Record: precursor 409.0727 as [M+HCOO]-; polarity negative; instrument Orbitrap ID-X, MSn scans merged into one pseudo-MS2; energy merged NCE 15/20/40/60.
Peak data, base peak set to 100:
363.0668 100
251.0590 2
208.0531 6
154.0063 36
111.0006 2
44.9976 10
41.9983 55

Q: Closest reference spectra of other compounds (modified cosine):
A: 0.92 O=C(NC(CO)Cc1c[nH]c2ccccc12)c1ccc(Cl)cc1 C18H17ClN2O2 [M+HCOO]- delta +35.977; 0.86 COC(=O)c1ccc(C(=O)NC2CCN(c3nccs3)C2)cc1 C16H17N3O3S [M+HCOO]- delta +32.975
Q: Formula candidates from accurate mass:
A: C18H18Cl2N2O2 (-0.1 ppm), C15H21ClO6S (-0.7 ppm), C11H17ClF4N4OS (-0.8 ppm), C12H15F2N4O5P (-0.9 ppm), C12H12F4N6OS (+4.3 ppm); 71 CHNOPSFCl formulas within 5 ppm
Q: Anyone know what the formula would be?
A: C18H18Cl2N2O2
Q: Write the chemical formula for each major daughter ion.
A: 363.0668 C18H17Cl2N2O2-; 154.0063 C7H5ClNO-; 41.9983 CNO-
Q: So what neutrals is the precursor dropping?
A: CH2O2 (formic acid from the adduct) to 363.0668
Q: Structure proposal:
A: O=C(NCCCCNC(=O)c1cccc(Cl)c1)c1cccc(Cl)c1
